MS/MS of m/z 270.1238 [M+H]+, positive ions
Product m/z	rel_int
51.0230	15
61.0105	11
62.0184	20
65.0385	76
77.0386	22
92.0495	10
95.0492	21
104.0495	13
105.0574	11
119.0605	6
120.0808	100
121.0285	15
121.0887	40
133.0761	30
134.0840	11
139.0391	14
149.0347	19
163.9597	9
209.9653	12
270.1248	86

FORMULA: C15H15N3O2
FRAGMENTS: 133.0761 C8H9N2+, 121.0887 C8H11N+, 120.0808 C8H10N+, 95.0492 C6H7O+, 77.0386 C6H5+
SMILES: CN(C)c1ccc(N=Nc2ccc(C(=O)O)cc2)cc1
INSTRUMENT: Orbitrap ID-X, MSn scans merged into one pseudo-MS2
COLLISION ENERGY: stepped or merged NCE 20/40/45/60
